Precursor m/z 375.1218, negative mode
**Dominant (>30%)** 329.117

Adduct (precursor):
[M+HCOO]-
Which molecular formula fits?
C15H15FN6O2
Detected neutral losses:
CH2O2 (formic acid from the adduct) to 329.117
List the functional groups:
amide, benzene ring, pyrimidine, aryl fluoride
Write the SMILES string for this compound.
CCn1nnc2c(=O)n(CC(=O)NCc3ccc(F)cc3)cnc21
Instrument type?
Orbitrap ID-X
Which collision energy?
NCE 15
